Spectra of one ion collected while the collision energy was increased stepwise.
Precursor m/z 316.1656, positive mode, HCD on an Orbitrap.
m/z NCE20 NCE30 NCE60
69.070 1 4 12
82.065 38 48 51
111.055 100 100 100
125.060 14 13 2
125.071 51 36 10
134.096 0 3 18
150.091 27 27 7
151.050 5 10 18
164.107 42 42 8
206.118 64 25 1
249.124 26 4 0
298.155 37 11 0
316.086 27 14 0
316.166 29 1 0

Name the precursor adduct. [M+H]+. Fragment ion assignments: 298.155 C17H20N3O2+, 249.124 C13H17N2O3+, 164.107 C10H14NO+, 151.050 C7H7N2O2+, 150.091 C9H12NO+, 134.096 C9H12N+, 125.071 C6H9N2O+, 125.060 C7H9O2+. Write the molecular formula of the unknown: C17H21N3O3. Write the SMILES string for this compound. COc1ncccc1NC(=O)CC1(n2cccc2)CCOCC1. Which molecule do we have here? EiM08-38832.
